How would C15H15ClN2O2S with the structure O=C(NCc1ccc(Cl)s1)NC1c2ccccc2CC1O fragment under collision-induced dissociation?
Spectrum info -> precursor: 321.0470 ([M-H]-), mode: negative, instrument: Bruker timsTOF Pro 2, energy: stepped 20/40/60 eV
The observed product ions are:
110.0080 100 C5H4NS-; 130.0661 73 C9H8N-; 135.9864 23 C6H2NOS-; 148.0772 50 C9H10NO-; 171.9659 21; 174.0562 33 C10H8NO2-; 267.0591 10 C15H11N2OS-; 303.0371 42 C15H12ClN2OS-
